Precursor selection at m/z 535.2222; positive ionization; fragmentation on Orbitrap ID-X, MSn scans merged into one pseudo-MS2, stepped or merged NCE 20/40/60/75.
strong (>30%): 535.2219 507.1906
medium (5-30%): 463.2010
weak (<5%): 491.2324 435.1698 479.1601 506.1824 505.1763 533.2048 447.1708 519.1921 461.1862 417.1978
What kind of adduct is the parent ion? [M]+. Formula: C33H31N2O5+. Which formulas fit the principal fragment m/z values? 507.1906 C31H27N2O5+; 491.2324 C32H31N2O3+; 479.1601 C29H23N2O5+; 463.2010 C30H27N2O3+; 435.1698 C28H23N2O3+. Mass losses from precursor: C2H4 (ethylene) to 507.1906; CO2 (carbon dioxide) to 491.2324. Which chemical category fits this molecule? Benzopyrans / 1-benzopyrans. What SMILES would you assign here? O=C(O)c1ccc(C2=c3cc4c5c(c3Oc3c2cc2c6c3CCCN6CCC2)CCC[N+]=5CCC4)c(C(=O)O)c1.
